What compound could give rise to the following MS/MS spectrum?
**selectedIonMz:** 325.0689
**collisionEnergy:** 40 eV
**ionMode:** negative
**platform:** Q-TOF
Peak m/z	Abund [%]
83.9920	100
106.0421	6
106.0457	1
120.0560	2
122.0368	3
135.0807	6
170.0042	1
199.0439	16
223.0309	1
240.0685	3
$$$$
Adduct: [M-H]-
Formula: C14H18N2O3S2
Smiles: O=S(=O)(NC(C)c1nccs1)c1ccc(OCC)cc1C
